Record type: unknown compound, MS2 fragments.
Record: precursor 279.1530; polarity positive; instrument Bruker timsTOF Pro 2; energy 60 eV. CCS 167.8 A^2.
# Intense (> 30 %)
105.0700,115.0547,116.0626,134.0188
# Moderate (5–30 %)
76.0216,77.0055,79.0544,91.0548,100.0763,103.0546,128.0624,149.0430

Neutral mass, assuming [M+H]+: 279.1530 - 1.0073 = 278.1457 Da.
Filtering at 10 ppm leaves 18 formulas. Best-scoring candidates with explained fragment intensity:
C15H22N2OS +1.6 ppm, 100%
C20H19F -4.9 ppm, 49%
C17H23ClO +7.1 ppm, 49%
C8H19FN8S +7.1 ppm, 92%
C15H19FN2O2 +9.6 ppm, 55%
Fragments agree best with C15H22N2OS, which has 6 rings plus double bonds and a +1.6 ppm error.
Peak-by-peak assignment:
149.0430 C9H9S+, loss of C6H14N2O
134.0188 C8H6S+, loss of C7H17N2O
116.0626 C9H8+, loss of C6H15N2OS
115.0547 C9H7+, loss of C6H16N2OS
105.0700 C8H9+, loss of C7H14N2OS
100.0763 C5H10NO+, loss of C10H13NS
91.0548 C7H7+, loss of C8H16N2OS; benzyl/tropylium
79.0544 C6H7+, loss of C9H16N2OS
76.0216 C2H6NS+, loss of C13H17NO
Cleavage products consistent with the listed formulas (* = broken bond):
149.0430 *SC(C)C(*)c1ccccc1
116.0626 *C(C)C(*)c1ccccc1
115.0547 *C(C)C(*)c1ccccc1
91.0548 *C(*)c1ccccc1
Hence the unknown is CC(CN)C(=O)N1CCSC(C)C1c1ccccc1, corresponding to C15H22N2OS.
